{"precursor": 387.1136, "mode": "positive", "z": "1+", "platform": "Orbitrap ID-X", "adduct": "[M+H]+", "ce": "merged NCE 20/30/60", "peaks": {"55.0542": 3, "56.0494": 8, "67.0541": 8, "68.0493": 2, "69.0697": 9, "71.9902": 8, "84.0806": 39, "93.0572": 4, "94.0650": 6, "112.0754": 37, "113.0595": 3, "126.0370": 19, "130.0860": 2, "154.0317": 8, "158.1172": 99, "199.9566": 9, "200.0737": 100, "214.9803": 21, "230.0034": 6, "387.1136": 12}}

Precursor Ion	C17H24ClN2O4S+
Formula	C17H23ClN2O4S
Smiles	CCOC(=O)C1CCN(C(=S)Nc2cc(OC)c(Cl)cc2OC)CC1
